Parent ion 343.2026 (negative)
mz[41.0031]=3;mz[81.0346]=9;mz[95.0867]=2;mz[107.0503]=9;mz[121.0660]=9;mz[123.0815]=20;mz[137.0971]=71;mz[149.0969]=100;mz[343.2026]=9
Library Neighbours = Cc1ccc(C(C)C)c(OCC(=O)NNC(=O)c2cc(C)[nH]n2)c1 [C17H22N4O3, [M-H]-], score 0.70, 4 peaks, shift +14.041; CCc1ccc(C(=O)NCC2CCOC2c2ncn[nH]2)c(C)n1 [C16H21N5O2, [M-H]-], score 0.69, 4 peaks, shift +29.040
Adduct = [M-H]-
Neutral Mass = 344.2100
Candidate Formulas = C20H28N2O3 (-0.3 ppm), C15H31F3N2OS (-3.0 ppm), C15H28F4N2O2 (+3.4 ppm), C17H29FN2O4 (-3.7 ppm), C20H31ClF2 (+4.8 ppm); 15 CHNOPSFCl formulas within 5 ppm
Formula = C20H28N2O3
Fragments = 149.0969 C10H13O-, 137.0971 C9H13O-, 123.0815 C8H11O-, 121.0660 C8H9O-, 107.0503 C7H7O-
Groups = amide; ketone; benzene ring
Smiles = c1c(C)ccc(C(C)C)c1OCC(=O)NN=C1CC(=O)CC(C)(C)C1
Instrument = Orbitrap ID-X, MSn scans merged into one pseudo-MS2
Collision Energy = merged NCE 20/30/40/60
